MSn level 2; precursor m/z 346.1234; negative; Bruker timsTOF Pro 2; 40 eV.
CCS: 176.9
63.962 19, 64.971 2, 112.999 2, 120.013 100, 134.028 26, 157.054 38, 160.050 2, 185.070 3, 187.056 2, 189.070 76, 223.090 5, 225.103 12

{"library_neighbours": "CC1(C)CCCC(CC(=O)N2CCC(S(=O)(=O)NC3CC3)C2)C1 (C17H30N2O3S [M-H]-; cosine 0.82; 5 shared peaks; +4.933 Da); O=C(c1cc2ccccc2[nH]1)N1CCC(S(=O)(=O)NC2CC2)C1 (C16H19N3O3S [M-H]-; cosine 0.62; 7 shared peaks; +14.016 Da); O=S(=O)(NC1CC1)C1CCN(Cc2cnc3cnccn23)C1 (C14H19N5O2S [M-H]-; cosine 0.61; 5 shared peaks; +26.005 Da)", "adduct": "[M-H]-", "neutral_mass": "347.1304", "formula": "C17H21N3O3S", "smiles": "O=c1[nH]c2ccccc2cc1CN1CCC(S(=O)(=O)NC2CC2)C1"}
